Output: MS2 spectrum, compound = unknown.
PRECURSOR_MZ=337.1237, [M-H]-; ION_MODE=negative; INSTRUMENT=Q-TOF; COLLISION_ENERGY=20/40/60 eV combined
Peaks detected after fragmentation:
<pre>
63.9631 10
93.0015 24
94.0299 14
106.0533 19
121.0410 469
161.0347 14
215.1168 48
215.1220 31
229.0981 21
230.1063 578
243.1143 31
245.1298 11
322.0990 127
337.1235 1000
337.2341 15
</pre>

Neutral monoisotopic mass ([M-H]-): 337.1237 + 1.0073 = 338.1310 Da
Of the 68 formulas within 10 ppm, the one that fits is C16H22N2O4S (+2.8 ppm, RDBE 7).
Fragment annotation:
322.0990 C15H18N2O4S-, loss of a methyl radical (CH3)
243.1143 C14H15N2O2-, loss of C2H6O2S
230.1063 C13H14N2O2-, loss of C3H7O2S
Cleaved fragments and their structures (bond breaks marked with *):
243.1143 *Nc1ccc(NC(=O)CC2C=CCC2)cc1OC
230.1063 *Nc1ccc(NC(=O)CC2C=CCC2)cc1O*
The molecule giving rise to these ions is CCS(=O)(=O)Nc1ccc(NC(=O)CC2C=CCC2)cc1OC (C16H22N2O4S).
Similar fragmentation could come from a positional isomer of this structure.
